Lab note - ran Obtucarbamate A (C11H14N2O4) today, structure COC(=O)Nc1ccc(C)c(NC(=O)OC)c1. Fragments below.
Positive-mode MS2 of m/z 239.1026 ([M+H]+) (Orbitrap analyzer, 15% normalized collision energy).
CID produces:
207.0764 | 100.0 C10H11N2O3+; 175.0502 | 55.4 C9H7N2O2+
239.1030 | 2.7 C11H15N2O4+; 147.0551 | 2.3 C8H7N2O+
